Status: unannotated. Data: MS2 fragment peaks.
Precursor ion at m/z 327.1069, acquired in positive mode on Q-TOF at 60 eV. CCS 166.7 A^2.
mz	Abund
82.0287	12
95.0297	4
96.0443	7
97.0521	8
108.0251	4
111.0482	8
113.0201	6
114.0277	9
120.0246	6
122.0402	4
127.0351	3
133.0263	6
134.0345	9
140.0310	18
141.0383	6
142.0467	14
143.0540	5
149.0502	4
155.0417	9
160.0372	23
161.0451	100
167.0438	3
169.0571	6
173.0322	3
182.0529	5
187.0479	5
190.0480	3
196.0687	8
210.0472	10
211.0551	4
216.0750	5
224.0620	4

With [M+H]+ as the ion type, we get M = 327.1069 - 1.0073 = 326.0996.
Taking C14H13F3N4O2 from the 70 candidates at 10 ppm (+1.7 ppm error, RDBE 9).
Breaking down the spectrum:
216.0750 C9H9F3N3+, loss of C5H5NO2
210.0472 C9H6F2N3O+, loss of C5H8FNO
182.0529 C8H6F2N3+, loss of C6H8FNO2
96.0443 C5H6NO+, loss of C9H8F3N3O
82.0287 C4H4NO+, loss of C10H10F3N3O
Fragments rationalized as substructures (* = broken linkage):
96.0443 *Cc1cc(C)on1
82.0287 *c1cc(C)on1
Output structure Cc1cc(C(F)(F)F)c2c(=O)n(Cc3cc(C)on3)n(C)c2n1, formula C14H13F3N4O2.
